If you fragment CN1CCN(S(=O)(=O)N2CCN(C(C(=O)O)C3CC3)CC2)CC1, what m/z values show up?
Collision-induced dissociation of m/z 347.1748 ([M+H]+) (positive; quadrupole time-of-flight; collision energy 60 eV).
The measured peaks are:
70.0659 29 C4H8N+
72.0812 15 C4H10N+
81.0579 5 C5H7N+
82.0537 8 C4H6N2+
83.0613 12 C4H7N2+
84.0695 12 C4H8N2+
85.0771 8 C4H9N2+
94.0651 4 C6H8N+
96.0812 11 C6H10N+
97.0766 87 C5H9N2+
98.0843 10 C5H10N2+
99.0921 100 C5H11N2+
108.0818 5 C7H10N+
110.0842 4 C6H10N2+
139.1233 27 C8H15N2+
163.0536 23 C5H11N2O2S+
CCS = 180.2
